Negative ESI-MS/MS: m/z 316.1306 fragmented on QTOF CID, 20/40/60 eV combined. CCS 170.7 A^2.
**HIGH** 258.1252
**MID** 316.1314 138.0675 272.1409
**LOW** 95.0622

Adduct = [M-H]-
Neutral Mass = 317.1376
Formula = C16H19N3O4
Fragments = 272.1409 C15H18N3O2-, 258.1252 C14H16N3O2-, 138.0675 C6H8N3O-
Smiles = Cc1c(C(=O)NCCc2ccc(OCC(=O)O)cc2)cnn1C
